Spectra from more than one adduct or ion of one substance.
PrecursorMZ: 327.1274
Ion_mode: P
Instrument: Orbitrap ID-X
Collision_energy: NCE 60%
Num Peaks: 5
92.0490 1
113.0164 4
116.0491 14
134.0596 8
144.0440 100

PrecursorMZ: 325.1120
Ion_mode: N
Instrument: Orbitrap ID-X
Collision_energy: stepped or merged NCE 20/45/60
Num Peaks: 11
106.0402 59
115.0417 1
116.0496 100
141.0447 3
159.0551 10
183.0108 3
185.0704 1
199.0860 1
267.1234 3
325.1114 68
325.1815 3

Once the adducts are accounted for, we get 326.1201 from 327.1274 as [M+H]+; 326.1193 from 325.1120 as [M-H]-.
Give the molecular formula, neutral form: C17H18N4OS. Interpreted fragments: from the [M+H]+ precursor, 144.0440 C9H6NO+, 116.0491 C8H6N+, 113.0164 C4H5N2S+. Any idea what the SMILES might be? O=C(NC1CCN(c2nccs2)CC1)c1ccc2cc[nH]c2c1.
